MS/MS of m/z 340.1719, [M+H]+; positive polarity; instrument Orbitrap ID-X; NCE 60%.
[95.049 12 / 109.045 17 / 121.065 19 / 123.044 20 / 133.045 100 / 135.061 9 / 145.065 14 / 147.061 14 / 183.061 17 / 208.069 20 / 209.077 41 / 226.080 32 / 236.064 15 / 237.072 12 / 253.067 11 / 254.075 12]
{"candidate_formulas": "C16H25F4NS (+0.7 ppm), C12H24F2N5O2P (+3.1 ppm), C21H25NOS (-3.1 ppm), C21H22FNO2 (+3.4 ppm), C11H20F3N7O2 (+4.6 ppm); 19 CHNOPSFCl formulas within 5 ppm", "formula": "C21H22FNO2", "fragments": "226.080 C15H11FO+; 209.077 C15H10F+; 208.069 C15H9F+; 133.045 C9H6F+; 123.044 C7H7O2+", "rdbe": "11", "smiles": "COc1ccc2c(c1)C(c1ccc(F)cc1)=C(CN1CCCC1)CO2"}
